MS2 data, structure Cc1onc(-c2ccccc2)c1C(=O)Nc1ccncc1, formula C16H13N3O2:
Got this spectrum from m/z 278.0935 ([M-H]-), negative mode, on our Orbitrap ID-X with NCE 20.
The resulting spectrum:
peaks = {278.093: (100, "C16H12N3O2-"), 158.061: (46, "C10H8NO-"), 93.045: (21, "C5H5N2-"), 184.040: (4, "C11H6NO2-"), 82.029: (3, "C4H4NO-")}
